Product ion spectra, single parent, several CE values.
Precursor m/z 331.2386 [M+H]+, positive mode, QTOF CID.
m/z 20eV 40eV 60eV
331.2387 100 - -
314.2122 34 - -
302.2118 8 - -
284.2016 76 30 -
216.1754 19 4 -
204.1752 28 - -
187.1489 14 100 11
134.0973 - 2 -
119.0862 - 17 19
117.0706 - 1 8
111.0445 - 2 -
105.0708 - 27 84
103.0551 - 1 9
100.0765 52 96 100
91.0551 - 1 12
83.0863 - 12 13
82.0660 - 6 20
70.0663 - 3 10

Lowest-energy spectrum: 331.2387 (C20H31N2O2+) on top. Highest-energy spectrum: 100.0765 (C5H10NO+) on top.
1. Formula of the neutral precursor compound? C20H30N2O2
2. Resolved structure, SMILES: NC1(C(=O)NCCc2ccc(C3CCCCC3)cc2)CCOCC1
